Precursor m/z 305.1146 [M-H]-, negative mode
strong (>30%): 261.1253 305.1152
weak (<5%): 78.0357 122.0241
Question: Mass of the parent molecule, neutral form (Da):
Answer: 306.1216
Question: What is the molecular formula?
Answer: C15H18N2O5
Question: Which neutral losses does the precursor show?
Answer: CO2 (carbon dioxide) to 261.1253
Question: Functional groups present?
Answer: carboxylic acid, amide, pyridine, morpholine
Question: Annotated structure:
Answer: C(=O)(O)c1ccc(C(=O)N2CCOC3(CCOCC3)C2)cn1
Question: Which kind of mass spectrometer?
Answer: Bruker timsTOF Pro 2
Question: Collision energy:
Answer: 20/40/60 eV combined
Question: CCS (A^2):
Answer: 182.8
